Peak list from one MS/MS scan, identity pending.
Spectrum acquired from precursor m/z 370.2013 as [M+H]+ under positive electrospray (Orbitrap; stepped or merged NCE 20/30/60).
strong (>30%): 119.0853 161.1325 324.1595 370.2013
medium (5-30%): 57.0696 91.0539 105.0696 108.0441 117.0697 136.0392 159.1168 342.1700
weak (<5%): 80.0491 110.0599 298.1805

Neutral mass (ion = [M+H]+): 370.2013 - 1.0073 = 369.1940 Da.
23 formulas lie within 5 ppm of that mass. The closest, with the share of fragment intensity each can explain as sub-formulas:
C22H27NO4 0.0 ppm, 100%
C15H27N7O2S -1.8 ppm, 100%
C17H28ClN5O2 +2.4 ppm, 100%
C16H28N5O3P +2.8 ppm, 100%
C15H24FN7O3 +4.2 ppm, 100%
Parsimony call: C22H27NO4 (0.0 ppm, RDBE 10) beats C15H27N7O2S, which covers the fragments equally but needs more heteroatom kinds.
Product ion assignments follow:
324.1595 C20H22NO3+, loss of ethanol (C2H6O)
161.1325 C12H17+, loss of C10H11NO4
119.0853 C9H11+, loss of C13H17NO4
105.0696 C8H9+, loss of C14H19NO4
57.0696 C4H9+, loss of C18H19NO4; butyl cation
Compound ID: ethyl 2-hydroxy-5-{[2-(4-isobutylphenyl)propanoyl]amino}benzoate; molecular formula C22H27NO4; SMILES CCOC(=O)c1cc(NC(=O)C(C)c2ccc(CC(C)C)cc2)ccc1O
